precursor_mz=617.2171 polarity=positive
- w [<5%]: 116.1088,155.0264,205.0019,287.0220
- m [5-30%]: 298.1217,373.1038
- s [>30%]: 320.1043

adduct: [2M+Na]+
formula: C13H19N3O3S
rdbe: 6
name: N-(4,5-dimethyl-1,3-thiazol-2-yl)-2-(3-methoxypiperidin-1-yl)-2-oxoacetamide
smiles: c1(NC(=O)C(=O)N2CCCC(OC)C2)nc(C)c(C)s1
instrument: Bruker timsTOF Pro 2
collision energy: stepped 20/40/60 eV
ccs: 229.3
